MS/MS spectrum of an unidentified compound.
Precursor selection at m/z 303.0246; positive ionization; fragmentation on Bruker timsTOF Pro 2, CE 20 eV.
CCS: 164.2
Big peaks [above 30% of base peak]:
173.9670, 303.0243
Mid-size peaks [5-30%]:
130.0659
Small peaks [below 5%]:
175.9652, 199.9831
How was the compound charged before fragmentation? [M+H]+. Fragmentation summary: 173.9670 C4H5BrN3+; 130.0659 C9H8N+. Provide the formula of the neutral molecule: C13H11BrN4. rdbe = 10. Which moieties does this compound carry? nitrile, benzene ring, pyrimidine, aryl bromide. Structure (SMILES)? CC(Nc1ncc(Br)cn1)c1ccc(C#N)cc1.
